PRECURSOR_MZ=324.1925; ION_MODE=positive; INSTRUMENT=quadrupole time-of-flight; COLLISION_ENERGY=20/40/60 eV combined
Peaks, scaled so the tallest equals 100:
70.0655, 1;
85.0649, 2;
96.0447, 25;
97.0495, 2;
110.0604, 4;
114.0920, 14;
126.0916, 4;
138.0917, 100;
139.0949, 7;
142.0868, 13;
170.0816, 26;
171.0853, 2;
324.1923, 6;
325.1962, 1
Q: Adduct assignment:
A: [M+H]+
Q: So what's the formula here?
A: C16H25N3O4
Q: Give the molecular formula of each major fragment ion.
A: 170.0816 C8H12NO3+; 142.0868 C7H12NO2+; 138.0917 C8H12NO+; 126.0916 C7H12NO+; 114.0920 C6H12NO+; 110.0604 C6H8NO+; 96.0447 C5H6NO+
Q: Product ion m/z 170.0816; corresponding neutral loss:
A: C8H14N2O
Q: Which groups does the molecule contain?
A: amide; lactam; alcohol
Q: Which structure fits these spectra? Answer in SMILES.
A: CCCc1nc(C)c(CNC(=O)CN2CCCCC(O)C2=O)o1
